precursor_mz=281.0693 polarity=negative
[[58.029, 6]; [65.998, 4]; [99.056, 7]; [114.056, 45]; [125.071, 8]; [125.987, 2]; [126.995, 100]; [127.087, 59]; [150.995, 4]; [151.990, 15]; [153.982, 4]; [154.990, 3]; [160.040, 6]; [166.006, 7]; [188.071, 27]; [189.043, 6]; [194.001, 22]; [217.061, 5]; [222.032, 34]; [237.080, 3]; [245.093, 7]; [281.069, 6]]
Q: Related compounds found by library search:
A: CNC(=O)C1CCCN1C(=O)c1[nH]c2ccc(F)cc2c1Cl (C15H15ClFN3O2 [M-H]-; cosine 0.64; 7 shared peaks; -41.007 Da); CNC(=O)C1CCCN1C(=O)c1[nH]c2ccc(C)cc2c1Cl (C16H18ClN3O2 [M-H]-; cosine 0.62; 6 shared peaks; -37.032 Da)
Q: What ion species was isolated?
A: [M-H]-
Q: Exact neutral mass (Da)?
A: 282.0771
Q: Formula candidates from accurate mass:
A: C11H11FN4O4 (+0.5 ppm), C13H15ClN2O3 (-1.9 ppm), C8H12F2N4O5 (-3.5 ppm); 16 CHNOPSFCl formulas within 5 ppm
Q: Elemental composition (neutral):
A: C13H15ClN2O3
Q: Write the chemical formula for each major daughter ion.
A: 222.032 C11H9ClNO2-; 127.087 C6H11N2O-; 126.995 C6H4ClO-
Q: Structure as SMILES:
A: CNC(=O)C1CCCN1C(=O)c1ccc(O)c(Cl)c1
Q: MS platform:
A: Orbitrap ID-X
Q: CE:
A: NCE 45
